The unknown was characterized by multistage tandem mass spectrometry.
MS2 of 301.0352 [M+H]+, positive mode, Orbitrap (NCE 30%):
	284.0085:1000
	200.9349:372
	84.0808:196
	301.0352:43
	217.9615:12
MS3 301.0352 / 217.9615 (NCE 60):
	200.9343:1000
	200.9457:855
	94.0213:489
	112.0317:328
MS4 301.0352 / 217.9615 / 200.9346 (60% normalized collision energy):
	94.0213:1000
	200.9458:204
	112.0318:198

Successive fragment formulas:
C12H15BrFN2O+, minus C5H9N gives C7H6BrFNO+, minus H3N gives C7H3BrFO+
formula	C12H14BrFN2O
smiles	NCC1CCCN1C(=O)c1ccc(Br)cc1F
